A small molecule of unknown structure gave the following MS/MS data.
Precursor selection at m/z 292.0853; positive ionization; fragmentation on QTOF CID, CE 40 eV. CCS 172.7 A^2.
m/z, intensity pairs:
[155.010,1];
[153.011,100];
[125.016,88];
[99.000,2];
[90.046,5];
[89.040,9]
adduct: [M+H]+
neutral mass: 291.0775
fragments: 153.011 C8H6ClO+, 125.016 C7H6Cl+, 90.046 C7H6+, 89.040 C7H5+
diagnostic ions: 125.016 = chlorobenzyl
formula: C14H14ClN3O2
rdbe: 9
groups: amide; benzene ring; aryl chloride
smiles: Cc1cc(Cl)cc(C(=O)NCc2nnc(C3CC3)o2)c1
name: 3-chloro-N-[(5-cyclopropyl-1,3,4-oxadiazol-2-yl)methyl]-5-methylbenzamide
